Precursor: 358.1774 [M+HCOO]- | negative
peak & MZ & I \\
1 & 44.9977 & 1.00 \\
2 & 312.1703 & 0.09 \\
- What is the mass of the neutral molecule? 313.1790
- Neutral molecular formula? C18H23N3O2
- Proposed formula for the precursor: C19H24N3O4-
- Write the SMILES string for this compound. COc1cccc(CC(=O)Nc2cnn(C3CCCC3)c2C)c1
- Instrument: Orbitrap ID-X
- CE: merged NCE 15/20/60
